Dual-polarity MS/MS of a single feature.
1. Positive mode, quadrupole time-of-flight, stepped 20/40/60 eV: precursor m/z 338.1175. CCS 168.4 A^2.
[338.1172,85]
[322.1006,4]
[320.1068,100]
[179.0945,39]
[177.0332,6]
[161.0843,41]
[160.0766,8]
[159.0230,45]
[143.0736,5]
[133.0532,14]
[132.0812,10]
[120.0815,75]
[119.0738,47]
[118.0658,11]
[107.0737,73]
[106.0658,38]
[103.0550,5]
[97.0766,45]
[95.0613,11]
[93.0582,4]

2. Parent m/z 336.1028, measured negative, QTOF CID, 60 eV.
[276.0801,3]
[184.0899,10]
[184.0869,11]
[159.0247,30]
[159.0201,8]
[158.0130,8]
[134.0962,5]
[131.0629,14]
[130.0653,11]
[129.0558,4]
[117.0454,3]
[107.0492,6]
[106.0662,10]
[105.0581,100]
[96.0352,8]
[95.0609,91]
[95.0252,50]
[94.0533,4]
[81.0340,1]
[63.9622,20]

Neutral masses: 337.1102 from 338.1175 as [M+H]+; 337.1101 from 336.1028 as [M-H]-.
{"formula": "C15H19N3O4S", "fragments": "from the [M+H]+ precursor, 320.1068 C15H18N3O3S+, 120.0815 C8H10N+, 119.0738 C8H9N+, 107.0737 C7H9N+, 97.0766 C5H9N2+", "smiles": "Cc1nc(S(=O)(=O)Nc2cccc(CCCC(=O)O)c2)cn1C"}
